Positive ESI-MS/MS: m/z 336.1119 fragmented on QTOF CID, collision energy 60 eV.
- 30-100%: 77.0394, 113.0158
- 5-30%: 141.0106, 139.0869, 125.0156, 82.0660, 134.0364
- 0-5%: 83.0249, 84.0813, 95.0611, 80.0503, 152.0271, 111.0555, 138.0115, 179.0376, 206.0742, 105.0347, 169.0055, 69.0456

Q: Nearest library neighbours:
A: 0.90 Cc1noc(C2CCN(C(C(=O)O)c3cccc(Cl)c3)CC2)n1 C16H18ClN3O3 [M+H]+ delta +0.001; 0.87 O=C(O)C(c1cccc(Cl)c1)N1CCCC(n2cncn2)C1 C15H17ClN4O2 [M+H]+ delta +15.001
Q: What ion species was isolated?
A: [M+H]+
Q: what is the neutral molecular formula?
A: C16H18ClN3O3
Q: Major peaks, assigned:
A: 141.0106 C7H6ClO+; 139.0869 C7H11N2O+; 125.0156 C7H6Cl+; 113.0158 C6H6Cl+; 84.0813 C5H10N+; 83.0249 C3H3N2O+; 82.0660 C5H8N+; 77.0394 C6H5+
Q: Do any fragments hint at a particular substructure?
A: 125.0156 = chlorobenzyl, 84.0813 = tetrahydropyridinium (piperidine type), 77.0394 = phenyl
Q: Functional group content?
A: carboxylic acid; tertiary amine; benzene ring; piperidine; aryl chloride
Q: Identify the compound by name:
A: 2-(3-chlorophenyl)-2-[3-(3-methyl-1,2,4-oxadiazol-5-yl)piperidin-1-yl]acetic acid
Q: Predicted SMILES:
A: Cc1noc(C2CCCN(C(C(=O)O)c3cccc(Cl)c3)C2)n1
